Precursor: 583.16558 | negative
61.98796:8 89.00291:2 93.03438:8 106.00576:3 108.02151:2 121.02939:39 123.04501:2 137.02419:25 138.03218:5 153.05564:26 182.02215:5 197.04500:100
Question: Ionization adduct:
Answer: [M-H]-
Question: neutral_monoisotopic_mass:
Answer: 584.1741
Question: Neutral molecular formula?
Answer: C26H32O15
Question: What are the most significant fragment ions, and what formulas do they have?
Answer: 197.04500 C9H9O5-; 182.02215 C8H6O5-; 153.05564 C8H9O3-; 138.03218 C7H6O3-; 137.02419 C7H5O3-; 121.02939 C7H5O2-; 93.03438 C6H5O-
Question: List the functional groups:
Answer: ester, phenol, alcohol, methoxy, glycoside, benzene ring
Question: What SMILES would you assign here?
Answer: C1(CO)OC(Oc2ccc(O)cc2)C(OC2OCC(O)(COC(=O)c3cc(OC)c(O)c(OC)c3)C2O)C(O)C1O
Question: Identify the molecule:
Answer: Seguinoside F
Question: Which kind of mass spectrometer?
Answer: Orbitrap ID-X
Question: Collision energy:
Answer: stepped or merged NCE 20/30/60
